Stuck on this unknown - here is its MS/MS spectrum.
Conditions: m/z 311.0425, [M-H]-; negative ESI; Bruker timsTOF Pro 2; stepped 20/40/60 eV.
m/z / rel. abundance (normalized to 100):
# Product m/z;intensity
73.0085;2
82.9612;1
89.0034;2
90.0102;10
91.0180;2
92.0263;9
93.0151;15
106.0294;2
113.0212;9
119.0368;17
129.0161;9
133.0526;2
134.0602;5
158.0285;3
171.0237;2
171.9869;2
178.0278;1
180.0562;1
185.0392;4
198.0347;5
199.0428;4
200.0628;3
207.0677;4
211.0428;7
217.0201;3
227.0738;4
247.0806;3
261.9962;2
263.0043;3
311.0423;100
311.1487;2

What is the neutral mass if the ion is [M-H]-? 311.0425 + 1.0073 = 312.0498 Da.
My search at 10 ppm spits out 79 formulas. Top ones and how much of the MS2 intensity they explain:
C13H14FN2O2PS 0.0 ppm, 100%
C12H10F2N4O2S +1.7 ppm, 100%
C9H11F3N4O3S -2.0 ppm, 99%
C10H15F2N2O3PS -3.6 ppm, 99%
C11H15ClF2N2O2S -4.2 ppm, 98%
Candidate C12H10F2N4O2S preferred (+1.7 ppm, RDBE 9); candidates such as C13H14FN2O2PS achieve the same coverage only with more heteroatom kinds.
Going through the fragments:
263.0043 C10H4FN4O2S-, loss of C2H5F
119.0368 C5H3N4-, loss of C7H6F2O2S
113.0212 C6H3F2-, loss of C6H6N4O2S
93.0151 C6H2F-, loss of C6H7FN4O2S
90.0102 C4N3-, loss of C8H9F2NO2S
The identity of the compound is CCn1ncc(C#N)c1NS(=O)(=O)c1c(F)cccc1F, formula C12H10F2N4O2S.
